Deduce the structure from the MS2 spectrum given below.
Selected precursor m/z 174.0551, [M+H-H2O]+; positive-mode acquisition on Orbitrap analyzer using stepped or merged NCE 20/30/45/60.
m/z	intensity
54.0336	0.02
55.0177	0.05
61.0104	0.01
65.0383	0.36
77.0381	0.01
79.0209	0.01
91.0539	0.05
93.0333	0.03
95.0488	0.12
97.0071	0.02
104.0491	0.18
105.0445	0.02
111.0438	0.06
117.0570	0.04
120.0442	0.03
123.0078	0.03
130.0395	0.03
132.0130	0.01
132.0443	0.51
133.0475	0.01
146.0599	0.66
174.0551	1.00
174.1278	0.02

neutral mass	191.0582
precursor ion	C10H8NO2+
fragments	146.0599 C9H8NO+; 132.0443 C8H6NO+; 104.0491 C7H6N+
neutral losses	CO (carbon monoxide) to 146.0599
formula	C10H9NO3
rdbe	7
groups	carboxylic acid; benzene ring
smiles	O=C(O)CCc1nc2ccccc2o1
